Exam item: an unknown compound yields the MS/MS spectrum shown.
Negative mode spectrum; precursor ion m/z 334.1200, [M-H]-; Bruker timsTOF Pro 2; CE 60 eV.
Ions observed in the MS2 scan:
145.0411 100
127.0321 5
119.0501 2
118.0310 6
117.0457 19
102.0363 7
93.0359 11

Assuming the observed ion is [M-H]-, M is 334.1200 + 1.0073 = 335.1273 Da.
Mass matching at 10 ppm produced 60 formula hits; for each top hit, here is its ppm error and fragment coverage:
C19H17N3O3 +0.9 ppm, 100%
C9H15F2N9O3 +2.0 ppm, 97%
C16H18FN3O4 -2.6 ppm, 100%
C11H21N5O5S +2.8 ppm, 97%
C17H22NO4P -4.1 ppm, 99%
Result: C19H17N3O3 (+0.9 ppm, RDBE 13). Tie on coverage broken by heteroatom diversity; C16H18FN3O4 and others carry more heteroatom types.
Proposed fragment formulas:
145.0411 C8H5N2O-, loss of C11H11NO2
127.0321 C8H3N2-, loss of C11H13NO3
117.0457 C7H5N2-, loss of C12H11NO3
93.0359 C6H5O-, loss of C13H11N3O2
Answer: C19H17N3O3, c1cccc2c(=O)[nH]nc(C(=O)NC3(C)CCOc4ccccc43)c12
